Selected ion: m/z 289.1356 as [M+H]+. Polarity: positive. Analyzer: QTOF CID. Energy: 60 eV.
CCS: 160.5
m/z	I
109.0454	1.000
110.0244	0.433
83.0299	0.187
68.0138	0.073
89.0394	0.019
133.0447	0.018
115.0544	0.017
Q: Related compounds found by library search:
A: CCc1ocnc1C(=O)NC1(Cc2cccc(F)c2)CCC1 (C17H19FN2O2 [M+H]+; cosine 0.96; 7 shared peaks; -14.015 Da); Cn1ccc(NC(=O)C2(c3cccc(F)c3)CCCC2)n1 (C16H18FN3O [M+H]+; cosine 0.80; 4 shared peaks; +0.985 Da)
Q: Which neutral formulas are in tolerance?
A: C10H23Cl2FN4 (-0.2 ppm), C15H22ClFO2 (-3.2 ppm), C16H17FN2O2 (+3.2 ppm), C12H23ClF2O3 (-7.1 ppm), C11H17F5N2O (+7.7 ppm); 25 CHNOPSFCl formulas within 10 ppm
Q: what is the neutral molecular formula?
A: C16H17FN2O2
Q: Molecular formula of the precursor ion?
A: C16H18FN2O2+
Q: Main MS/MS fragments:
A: 110.0244 C5H4NO2+, 109.0454 C7H6F+
Q: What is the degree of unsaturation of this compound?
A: 9
Q: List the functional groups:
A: amide, benzene ring, aryl fluoride
Q: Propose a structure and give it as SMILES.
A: c1(F)cccc(C2CCC(NC(=O)c3ncoc3C)C2)c1
